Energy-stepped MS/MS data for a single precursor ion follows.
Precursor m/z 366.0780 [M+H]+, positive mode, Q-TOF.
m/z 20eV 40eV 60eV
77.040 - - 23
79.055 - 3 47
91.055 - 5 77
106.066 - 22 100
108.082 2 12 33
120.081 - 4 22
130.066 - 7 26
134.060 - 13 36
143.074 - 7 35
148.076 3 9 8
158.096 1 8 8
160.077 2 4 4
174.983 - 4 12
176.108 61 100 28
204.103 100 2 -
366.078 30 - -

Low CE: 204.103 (C12H14NO2+) most intense. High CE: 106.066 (C7H8N+) most intense.
Formula	C17H17Cl2N3O2
Smiles	O=C(Nc1cccc(CNc2ncc(Cl)cc2Cl)c1)C1CCCO1
